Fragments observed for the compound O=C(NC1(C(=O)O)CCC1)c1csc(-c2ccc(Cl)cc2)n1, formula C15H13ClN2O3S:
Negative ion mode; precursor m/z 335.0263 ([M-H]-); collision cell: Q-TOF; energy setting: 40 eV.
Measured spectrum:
> 30 %:
193.9836 [C9H5ClNS-] 219.9994
5–30 %:
126.0017 154.0327 169.9831 263.0051 [C12H8ClN2OS-]
≤ 5 %:
111.0275 180.9766
